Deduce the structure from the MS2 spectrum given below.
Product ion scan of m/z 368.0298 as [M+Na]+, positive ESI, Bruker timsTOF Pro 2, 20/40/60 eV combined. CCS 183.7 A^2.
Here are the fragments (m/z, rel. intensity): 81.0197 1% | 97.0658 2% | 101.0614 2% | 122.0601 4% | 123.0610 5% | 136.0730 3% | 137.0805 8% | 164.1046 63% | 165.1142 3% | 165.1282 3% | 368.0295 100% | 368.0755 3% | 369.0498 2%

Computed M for [M+Na]+: 368.0298 - 22.9892 = 345.0406
The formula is C14H20BrNO2S (+2.2 ppm, RDBE 5).
Interpretation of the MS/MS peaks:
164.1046 C8H15NNaO+, loss of C6H5BrOS
137.0805 C6H12NNaO+, loss of C8H8BrOS
136.0730 C6H11NNaO+, loss of C8H9BrOS
Each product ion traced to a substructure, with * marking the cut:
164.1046 *CCCC(=O)NCC(C)C
137.0805 *CC(=O)NCC(C)C
136.0730 *CC(=O)NCC(C)C
Hit: 4-(4-bromobenzenesulfinyl)-N-(2-methylpropyl)butanamide, C14H20BrNO2S, CC(C)CNC(=O)CCCS(=O)c1ccc(Br)cc1
